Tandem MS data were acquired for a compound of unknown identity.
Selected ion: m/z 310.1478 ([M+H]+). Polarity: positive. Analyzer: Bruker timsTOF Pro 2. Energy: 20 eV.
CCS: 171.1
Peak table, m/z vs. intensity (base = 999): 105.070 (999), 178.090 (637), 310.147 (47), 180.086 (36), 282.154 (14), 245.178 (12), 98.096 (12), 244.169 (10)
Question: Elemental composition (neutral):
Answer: C16H23NO3S
Question: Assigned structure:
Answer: CCCN(C(=O)Cc1ccccc1C)C1CCS(=O)(=O)C1
